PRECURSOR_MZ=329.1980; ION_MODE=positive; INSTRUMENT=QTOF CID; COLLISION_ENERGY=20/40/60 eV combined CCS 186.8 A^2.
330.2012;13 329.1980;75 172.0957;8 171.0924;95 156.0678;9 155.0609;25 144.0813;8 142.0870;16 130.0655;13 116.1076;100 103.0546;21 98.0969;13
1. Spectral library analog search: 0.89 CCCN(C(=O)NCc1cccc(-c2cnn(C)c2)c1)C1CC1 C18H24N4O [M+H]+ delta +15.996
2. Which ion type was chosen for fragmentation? [M+H]+
3. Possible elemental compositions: C18H24N4O2 (+2.4 ppm), C14H30ClFN2O3 (-6.6 ppm), C12H29ClN4O4 (+9.1 ppm); 30 CHNOPSFCl formulas within 10 ppm
4. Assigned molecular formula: C18H24N4O2
5. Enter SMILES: CC1CN(C(=O)NCc2cccc(-c3cnn(C)c3)c2)CC1CO
